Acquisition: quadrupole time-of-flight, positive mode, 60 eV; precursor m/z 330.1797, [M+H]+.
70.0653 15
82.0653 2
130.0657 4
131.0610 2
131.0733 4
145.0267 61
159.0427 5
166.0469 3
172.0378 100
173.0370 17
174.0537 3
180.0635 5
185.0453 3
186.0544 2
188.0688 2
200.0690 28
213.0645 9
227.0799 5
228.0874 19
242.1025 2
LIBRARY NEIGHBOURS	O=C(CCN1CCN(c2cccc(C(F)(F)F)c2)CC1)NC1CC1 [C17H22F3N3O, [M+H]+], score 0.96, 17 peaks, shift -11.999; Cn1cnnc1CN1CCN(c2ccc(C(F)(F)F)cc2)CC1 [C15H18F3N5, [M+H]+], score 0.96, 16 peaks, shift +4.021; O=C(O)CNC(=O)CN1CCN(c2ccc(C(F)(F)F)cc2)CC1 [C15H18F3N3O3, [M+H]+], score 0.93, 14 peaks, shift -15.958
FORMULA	C16H22F3N3O
PRECURSOR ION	C16H23F3N3O+
FRAGMENTS	200.0690 C10H9F3N+, 172.0378 C8H5F3N+, 145.0267 C7H4F3+
GROUPS	amide, tertiary amine, aniline nitrogen, benzene ring, piperazine, trifluoromethyl
SMILES	CCNC(=O)CCN1CCN(c2cccc(C(F)(F)F)c2)CC1
